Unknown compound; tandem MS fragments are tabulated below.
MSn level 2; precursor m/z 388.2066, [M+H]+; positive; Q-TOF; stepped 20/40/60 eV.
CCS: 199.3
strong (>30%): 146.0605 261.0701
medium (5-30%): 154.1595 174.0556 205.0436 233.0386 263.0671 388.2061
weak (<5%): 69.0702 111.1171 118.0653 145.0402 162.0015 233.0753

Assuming [M+H]+, what neutral mass results? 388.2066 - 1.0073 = 387.1993 Da.
formula_candidates=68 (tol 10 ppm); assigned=C21H29N3O2S; error=+3.3 ppm; rdbe=9
Formulas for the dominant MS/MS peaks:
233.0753 C12H13N2OS+, loss of C9H17NO
205.0436 C10H9N2OS+, loss of C11H21NO
154.1595 C10H20N+, loss of C11H10N2O2S
69.0702 C5H9+, loss of C16H21N3O2S
Answer: C21H29N3O2S, CCn1c(SC(C)C(=O)NC2CCCC(C)C2C)nc2ccccc2c1=O
